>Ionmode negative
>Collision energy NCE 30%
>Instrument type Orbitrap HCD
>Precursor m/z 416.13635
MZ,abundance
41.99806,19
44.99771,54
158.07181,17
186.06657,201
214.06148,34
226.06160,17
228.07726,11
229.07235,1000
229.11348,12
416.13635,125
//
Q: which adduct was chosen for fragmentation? [M-H]-. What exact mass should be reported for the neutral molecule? 417.1437. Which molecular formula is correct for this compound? C22H19N5O4. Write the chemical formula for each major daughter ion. 229.07235 C11H9N4O2-, 214.06148 C11H8N3O2-, 186.06657 C10H8N3O-. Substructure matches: lactam; imide; urea; benzene ring. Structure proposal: CC1(c2cccc(-c3noc(CN4CCc5ccccc5C4=O)n3)c2)NC(=O)NC1=O.
